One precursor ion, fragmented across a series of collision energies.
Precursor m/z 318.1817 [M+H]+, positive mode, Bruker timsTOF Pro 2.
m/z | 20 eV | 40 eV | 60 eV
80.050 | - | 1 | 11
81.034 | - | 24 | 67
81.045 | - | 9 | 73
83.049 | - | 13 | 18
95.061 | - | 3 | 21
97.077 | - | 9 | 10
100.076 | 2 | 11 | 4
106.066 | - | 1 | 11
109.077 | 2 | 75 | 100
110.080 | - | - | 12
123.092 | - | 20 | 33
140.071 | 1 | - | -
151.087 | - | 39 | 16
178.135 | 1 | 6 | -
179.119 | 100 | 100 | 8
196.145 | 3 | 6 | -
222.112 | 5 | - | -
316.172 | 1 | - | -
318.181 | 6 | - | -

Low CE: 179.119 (C10H15N2O+) most intense. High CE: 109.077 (C6H9N2+) most intense.
1. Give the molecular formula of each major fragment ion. 179.119 C10H15N2O+, 151.087 C8H11N2O+, 123.092 C7H11N2+, 109.077 C6H9N2+, 106.066 C7H8N+, 100.076 C5H10NO+, 97.077 C5H9N2+, 95.061 C5H7N2+
2. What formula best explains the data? C17H23N3O3
3. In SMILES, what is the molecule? CCn1cc(C2OCCCC2NC(=O)CCc2ccco2)cn1
